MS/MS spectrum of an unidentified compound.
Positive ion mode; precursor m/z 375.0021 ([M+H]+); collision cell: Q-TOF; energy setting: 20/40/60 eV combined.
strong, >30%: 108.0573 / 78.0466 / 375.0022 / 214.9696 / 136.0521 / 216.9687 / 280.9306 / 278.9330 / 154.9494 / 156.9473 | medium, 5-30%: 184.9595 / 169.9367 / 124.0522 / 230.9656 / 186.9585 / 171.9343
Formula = C13H15BrN2O4S
Smiles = n1(S(=O)(=O)c2cc(OC)c(Br)cc2OC)ccnc1CC
